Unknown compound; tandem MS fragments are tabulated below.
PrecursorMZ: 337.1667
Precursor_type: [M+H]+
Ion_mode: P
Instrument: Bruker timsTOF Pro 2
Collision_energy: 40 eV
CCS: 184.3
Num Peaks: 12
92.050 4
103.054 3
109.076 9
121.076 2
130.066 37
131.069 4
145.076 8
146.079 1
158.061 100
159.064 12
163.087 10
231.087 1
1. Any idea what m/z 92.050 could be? C6H6N+
2. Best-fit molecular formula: C19H20N4O2
3. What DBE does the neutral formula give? 12
4. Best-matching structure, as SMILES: Cc1cccc(NC(=O)CCNC(=O)c2cccc3c2ccn3C)n1
5. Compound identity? 3-[(1-methyl-1H-indol-4-yl)formamido]-N-(6-methylpyridin-2-yl)propanamide
